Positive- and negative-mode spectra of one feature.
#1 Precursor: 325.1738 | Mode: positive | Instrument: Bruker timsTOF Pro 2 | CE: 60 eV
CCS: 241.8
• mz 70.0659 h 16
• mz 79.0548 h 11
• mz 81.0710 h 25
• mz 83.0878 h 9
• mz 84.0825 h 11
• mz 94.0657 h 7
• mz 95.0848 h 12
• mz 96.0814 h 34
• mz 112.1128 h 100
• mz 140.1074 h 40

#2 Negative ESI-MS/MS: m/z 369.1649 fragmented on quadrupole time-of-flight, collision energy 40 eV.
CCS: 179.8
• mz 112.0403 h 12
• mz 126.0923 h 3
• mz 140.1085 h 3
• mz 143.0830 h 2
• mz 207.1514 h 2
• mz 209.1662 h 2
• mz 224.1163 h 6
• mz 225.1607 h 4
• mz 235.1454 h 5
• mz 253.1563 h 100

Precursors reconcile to 324.1665 from 325.1738 as [M+H]+; 324.1667 from 369.1649 as [M+HCOO]-.
Question: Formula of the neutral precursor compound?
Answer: C14H23F3N2O3
Question: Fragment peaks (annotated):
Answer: from the [M+HCOO]- precursor, 253.1563 C13H21N2O3-; 235.1454 C13H19N2O2-; 225.1607 C12H21N2O2-; 224.1163 C11H16N2O3-; 112.0403 C5H6NO2-
Question: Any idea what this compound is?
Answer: 2-(2-oxoazocan-1-yl)-N-(1,1,1-trifluoro-2-hydroxypentan-3-yl)acetamide
Question: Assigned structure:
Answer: O=C(CN1CCCCCCC1=O)NC(CC)C(O)C(F)(F)F
